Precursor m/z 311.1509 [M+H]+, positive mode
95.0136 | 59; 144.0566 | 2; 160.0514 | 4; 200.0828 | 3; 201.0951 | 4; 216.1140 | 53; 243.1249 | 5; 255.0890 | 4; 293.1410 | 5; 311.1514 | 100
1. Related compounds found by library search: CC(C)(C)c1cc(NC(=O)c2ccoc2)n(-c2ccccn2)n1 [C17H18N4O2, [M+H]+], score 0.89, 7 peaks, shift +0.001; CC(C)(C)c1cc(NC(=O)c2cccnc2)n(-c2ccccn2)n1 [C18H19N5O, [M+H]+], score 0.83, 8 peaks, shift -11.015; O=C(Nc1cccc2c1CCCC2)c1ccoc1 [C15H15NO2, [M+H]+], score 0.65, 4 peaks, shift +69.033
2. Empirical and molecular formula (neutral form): C17H18N4O2
3. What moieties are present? amide; pyridine; furan; pyrazole
4. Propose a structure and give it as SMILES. CC(C)(C)c1cc(NC(=O)c2ccco2)n(-c2ccccn2)n1
5. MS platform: Bruker timsTOF Pro 2
6. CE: stepped 20/40/60 eV
7. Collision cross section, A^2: 176.2
